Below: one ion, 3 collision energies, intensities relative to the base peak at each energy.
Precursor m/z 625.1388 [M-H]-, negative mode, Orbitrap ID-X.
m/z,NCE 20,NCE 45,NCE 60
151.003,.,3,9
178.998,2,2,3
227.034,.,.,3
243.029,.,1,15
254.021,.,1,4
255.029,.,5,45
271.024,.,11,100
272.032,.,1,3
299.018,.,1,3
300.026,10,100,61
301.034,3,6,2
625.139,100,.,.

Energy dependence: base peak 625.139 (C27H29O17-) at low CE -> 271.024 (C14H7O6-) at high CE.
Q: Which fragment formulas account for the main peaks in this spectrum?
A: 300.026 C15H8O7-, 271.024 C14H7O6-, 255.029 C14H7O5-
Q: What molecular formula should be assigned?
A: C27H30O17
Q: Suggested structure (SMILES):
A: O=c1c(OC2OC(CO)C(O)C(O)C2OC2OC(CO)C(O)C(O)C2O)c(-c2ccc(O)c(O)c2)oc2cc(O)cc(O)c12
Q: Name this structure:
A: Baimaside
